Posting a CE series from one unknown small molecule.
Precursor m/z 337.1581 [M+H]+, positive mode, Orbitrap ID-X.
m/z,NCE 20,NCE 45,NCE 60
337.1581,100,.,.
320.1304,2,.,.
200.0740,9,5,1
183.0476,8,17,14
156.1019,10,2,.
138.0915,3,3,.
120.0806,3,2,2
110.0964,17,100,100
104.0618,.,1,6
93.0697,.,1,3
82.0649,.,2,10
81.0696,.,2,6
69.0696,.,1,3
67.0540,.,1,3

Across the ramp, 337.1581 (C17H25N2O3S+) is the base peak at the low end and 110.0964 (C7H12N+) at the high end.
Assigned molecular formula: C17H24N2O3S. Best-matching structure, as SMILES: CS(=O)(=O)c1ccccc1CCNC(=O)C12CCCC1NCC2.
